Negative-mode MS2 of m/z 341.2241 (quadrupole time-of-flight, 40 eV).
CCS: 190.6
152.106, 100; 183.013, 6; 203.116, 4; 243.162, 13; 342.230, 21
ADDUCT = [M-H]-
CANDIDATE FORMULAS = C16H33F3N2S (-0.8 ppm), C21H30N2O2 (+1.9 ppm), C14H27FN8O (+6.4 ppm), C18H34N2O2S (-8.0 ppm), C16H28F2N6 (-8.7 ppm); 22 CHNOPSFCl formulas within 10 ppm
FORMULA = C21H30N2O2
SMILES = CCC(C)NC(=O)c1cccc(CNC(=O)CC2CC3CCC2C3)c1
